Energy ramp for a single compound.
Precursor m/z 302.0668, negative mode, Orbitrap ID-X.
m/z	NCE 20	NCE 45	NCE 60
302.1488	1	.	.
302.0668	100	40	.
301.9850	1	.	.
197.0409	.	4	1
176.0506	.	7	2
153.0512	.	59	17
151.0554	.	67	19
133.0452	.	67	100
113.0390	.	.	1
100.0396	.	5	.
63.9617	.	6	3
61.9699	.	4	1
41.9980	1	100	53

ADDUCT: [M-H]-
FORMULA: C13H15F2NO3S
SMILES: Fc1cc(F)c(C2CC2)cc1C(=O)NS(=O)(=O)CCC
